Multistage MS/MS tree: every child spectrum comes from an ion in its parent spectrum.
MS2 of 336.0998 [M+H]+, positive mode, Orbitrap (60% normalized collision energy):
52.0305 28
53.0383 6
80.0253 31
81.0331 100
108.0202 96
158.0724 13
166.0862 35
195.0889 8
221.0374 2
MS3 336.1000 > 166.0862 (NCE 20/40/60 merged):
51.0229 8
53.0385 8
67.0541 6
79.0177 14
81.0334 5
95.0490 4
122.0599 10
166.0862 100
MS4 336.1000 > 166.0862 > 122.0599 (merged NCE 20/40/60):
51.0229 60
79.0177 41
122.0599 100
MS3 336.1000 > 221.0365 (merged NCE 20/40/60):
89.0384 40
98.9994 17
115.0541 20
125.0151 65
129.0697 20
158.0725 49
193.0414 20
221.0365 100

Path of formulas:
C17H19ClNO4+ -(C8H7ClO2)-> C9H12NO2+ -(C2H4O)-> C7H8NO+
C17H19ClNO4+ -(C5H9NO2)-> C12H10ClO2+
formula	C17H18ClNO4
smiles	Cc1cc(OCc2ccc(C(=O)N3CCOCC3)o2)ccc1Cl
